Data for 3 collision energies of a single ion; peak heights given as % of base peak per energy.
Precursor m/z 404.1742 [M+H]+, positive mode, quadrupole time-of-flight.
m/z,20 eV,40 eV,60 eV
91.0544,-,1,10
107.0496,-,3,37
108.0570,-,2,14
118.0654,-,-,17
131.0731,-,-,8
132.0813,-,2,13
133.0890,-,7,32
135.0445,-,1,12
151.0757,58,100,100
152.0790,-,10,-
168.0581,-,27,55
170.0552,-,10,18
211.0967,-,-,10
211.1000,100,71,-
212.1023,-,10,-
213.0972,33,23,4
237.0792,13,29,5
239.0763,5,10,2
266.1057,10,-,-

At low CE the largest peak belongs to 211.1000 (C11H16ClN2+); by high CE, 151.0757 (C9H11O2+) is largest.
Based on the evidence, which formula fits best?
C21H26ClN3O3
What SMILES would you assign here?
COc1ccc(CNC(=O)N2CCN(c3cc(Cl)ccc3C)CC2)cc1OC
